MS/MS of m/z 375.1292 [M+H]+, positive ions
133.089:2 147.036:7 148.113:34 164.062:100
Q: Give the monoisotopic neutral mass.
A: 374.1213
Q: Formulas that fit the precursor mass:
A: C18H19FN4O2S (+1.7 ppm), C13H14N10O4 (+5.3 ppm), C15H20F6N2S (-8.6 ppm); 120 CHNOPSFCl formulas within 10 ppm
Q: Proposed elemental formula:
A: C18H19FN4O2S
Q: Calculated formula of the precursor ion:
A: C18H20FN4O2S+
Q: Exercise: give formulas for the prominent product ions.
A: 164.062 C8H7FN3+, 147.036 C8H4FN2+
Q: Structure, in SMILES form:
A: CC(Nc1ncnc2c(F)cccc12)c1ccc(S(=O)(=O)N(C)C)cc1
Q: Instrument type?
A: Bruker timsTOF Pro 2
Q: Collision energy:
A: 40 eV
Q: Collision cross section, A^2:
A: 194.2
